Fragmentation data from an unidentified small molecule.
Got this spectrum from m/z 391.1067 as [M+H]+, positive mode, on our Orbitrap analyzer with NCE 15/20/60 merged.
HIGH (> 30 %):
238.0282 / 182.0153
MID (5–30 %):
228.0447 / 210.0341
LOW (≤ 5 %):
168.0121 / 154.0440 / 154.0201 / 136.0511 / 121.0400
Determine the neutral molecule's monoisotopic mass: 390.0998. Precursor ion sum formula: C17H19N4O5S+. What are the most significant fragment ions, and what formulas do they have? 238.0282 C9H8N3O3S+; 154.0201 C6H6N2OS+. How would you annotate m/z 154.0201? C6H6N2OS+. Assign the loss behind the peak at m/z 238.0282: C8H11NO2. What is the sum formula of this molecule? C17H18N4O5S. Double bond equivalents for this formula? 11. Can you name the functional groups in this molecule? amide; lactam; methoxy; thioether; benzene ring. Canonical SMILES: c1cc(OC)cc(OC)c1NC(=O)Cn1ncc2c(c1=O)N(C)C(=O)CS2.
